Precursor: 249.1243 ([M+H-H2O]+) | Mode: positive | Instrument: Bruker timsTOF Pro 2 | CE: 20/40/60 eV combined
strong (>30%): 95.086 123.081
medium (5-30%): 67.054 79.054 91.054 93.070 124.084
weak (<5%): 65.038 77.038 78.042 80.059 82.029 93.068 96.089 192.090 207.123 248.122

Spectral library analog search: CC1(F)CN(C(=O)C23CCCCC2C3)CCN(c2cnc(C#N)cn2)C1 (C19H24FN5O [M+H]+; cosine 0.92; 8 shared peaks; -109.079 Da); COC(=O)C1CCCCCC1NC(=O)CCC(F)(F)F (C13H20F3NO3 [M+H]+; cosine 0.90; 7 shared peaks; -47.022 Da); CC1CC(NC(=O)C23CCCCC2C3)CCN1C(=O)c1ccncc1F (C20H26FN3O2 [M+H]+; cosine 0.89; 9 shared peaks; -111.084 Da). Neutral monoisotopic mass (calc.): 266.1267. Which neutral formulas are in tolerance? C13H18N2O4 (+3.5 ppm), C11H23FN2S2 (-4.1 ppm), C7H19N6O3P (+7.4 ppm), C10H22N2O4S (-9.2 ppm); 16 CHNOPSFCl formulas within 10 ppm. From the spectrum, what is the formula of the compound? C13H18N2O4. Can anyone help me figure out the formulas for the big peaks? 123.081 C8H11O+, 95.086 C7H11+, 93.070 C7H9+, 91.054 C7H7+, 79.054 C6H7+, 77.038 C6H5+, 67.054 C5H7+. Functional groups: carboxylic acid; amide. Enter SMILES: C(=O)(NC1CCCCCC1C(=O)O)c1cc(C)no1.
